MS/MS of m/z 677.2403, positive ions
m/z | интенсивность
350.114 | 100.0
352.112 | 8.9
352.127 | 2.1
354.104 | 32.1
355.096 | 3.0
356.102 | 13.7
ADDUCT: [2M+Na]+
FORMULA: C14H21N3O4S
RDBE: 6
INSTRUMENT: Bruker timsTOF Pro 2
COLLISION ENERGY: 60 eV
CCS: 252.4
